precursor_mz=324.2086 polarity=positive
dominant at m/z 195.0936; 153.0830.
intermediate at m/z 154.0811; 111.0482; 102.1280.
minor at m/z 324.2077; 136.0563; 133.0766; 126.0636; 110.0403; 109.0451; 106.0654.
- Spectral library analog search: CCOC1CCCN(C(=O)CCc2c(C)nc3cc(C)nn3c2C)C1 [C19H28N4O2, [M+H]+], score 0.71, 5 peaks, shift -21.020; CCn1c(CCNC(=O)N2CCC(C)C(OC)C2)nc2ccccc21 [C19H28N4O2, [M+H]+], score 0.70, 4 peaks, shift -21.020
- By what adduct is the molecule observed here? [M+H]+
- Formula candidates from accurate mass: C17H26FN3O2 (+1.3 ppm), C16H31ClFNO2 (-4.4 ppm), C15H25F4N3 (+8.9 ppm), C12H24F3N7 (-9.9 ppm); 16 CHNOPSFCl formulas within 10 ppm
- From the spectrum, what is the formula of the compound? C17H26FN3O2
- Key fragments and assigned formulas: 195.0936 C10H12FN2O+, 153.0830 C8H10FN2+, 111.0482 C6H6FN+
- Diagnostic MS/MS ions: 109.0451 = fluorobenzyl
- Tentative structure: CC(=O)Nc1cc(NC(C)C(=O)N(C(C)C)C(C)C)ccc1F
- Instrument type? Bruker timsTOF Pro 2
- Which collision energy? stepped 20/40/60 eV
- CCS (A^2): 174.6
